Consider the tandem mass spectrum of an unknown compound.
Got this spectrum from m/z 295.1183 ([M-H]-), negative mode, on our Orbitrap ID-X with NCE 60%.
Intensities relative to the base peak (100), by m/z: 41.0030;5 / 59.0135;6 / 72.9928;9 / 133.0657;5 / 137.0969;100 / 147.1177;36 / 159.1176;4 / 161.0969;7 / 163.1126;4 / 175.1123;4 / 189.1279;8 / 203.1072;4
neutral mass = 296.1260
precursor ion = C15H19O6-
fragments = 189.1279 C13H17O-; 161.0969 C11H13O-; 147.1177 C11H15-; 137.0969 C9H13O-; 133.0657 C9H9O-; 72.9928 C2HO3-; 59.0135 C2H3O2-; 41.0030 C2HO-
diagnostic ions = 59.0135 = acetate or sugar cross-ring ion
formula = C15H20O6
rdbe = 6
class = Prenol lipids / Terpene lactones
groups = carboxylic acid, lactone, alcohol
smiles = CC1(C)CC2C=C(C(=O)O)C3COC(=O)C(O)(CO)C23C1
